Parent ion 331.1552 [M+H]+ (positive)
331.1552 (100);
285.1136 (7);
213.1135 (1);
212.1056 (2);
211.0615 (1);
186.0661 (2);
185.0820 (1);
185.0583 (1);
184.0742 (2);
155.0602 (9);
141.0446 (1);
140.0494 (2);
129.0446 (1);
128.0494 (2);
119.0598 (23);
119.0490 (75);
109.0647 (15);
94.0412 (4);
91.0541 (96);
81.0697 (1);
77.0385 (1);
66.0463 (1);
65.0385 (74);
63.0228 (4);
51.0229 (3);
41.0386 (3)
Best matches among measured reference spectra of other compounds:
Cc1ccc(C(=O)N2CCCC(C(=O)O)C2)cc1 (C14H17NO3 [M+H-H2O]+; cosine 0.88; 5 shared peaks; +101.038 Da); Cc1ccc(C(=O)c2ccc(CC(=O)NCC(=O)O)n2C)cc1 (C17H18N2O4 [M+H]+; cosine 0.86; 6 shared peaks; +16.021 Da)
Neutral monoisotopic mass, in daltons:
330.1481
State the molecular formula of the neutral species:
C20H18N4O
Output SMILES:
CCn1nc(NC(=O)c2ccc(C)cc2)c2cc3ccccc3nc21
Compound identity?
N-(1-ethylpyrazolo[3,4-b]quinolin-3-yl)-4-methylbenzamide
Instrument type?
Orbitrap ID-X, MSn scans merged into one pseudo-MS2
CE:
merged NCE 20/40/60
